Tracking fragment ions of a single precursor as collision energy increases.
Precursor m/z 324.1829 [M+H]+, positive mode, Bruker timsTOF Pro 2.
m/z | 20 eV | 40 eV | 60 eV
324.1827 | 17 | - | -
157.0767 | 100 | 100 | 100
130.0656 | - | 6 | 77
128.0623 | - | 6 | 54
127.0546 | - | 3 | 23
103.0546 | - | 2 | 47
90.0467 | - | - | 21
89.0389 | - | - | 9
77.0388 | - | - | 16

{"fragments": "157.0767 C10H9N2+; 130.0656 C9H8N+; 128.0623 C10H8+; 127.0546 C10H7+; 103.0546 C8H7+; 90.0467 C7H6+; 77.0388 C6H5+", "formula": "C18H21N5O", "smiles": "c1cnn(CC2CN(Cc3ccc(-n4cccn4)cc3)CCO2)c1"}
